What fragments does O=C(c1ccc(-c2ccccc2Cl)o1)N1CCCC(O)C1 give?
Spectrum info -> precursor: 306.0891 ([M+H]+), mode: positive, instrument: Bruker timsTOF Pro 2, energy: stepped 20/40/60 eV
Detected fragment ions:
# High
306.090 205.006 149.016
# Mid
288.079 114.047
CCS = 168.2
